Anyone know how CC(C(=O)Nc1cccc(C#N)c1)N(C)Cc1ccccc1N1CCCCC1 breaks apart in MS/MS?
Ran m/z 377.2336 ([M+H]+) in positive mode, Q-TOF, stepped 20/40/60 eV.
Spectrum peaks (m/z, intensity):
Peak	Product m/z	abundance	ion
1	174.1288	100	C12H16N+
2	146.0975	13	C10H12N+
3	118.0660	10	C8H8N+
4	131.0739	4	C9H9N+
5	91.0549	3	C7H7+
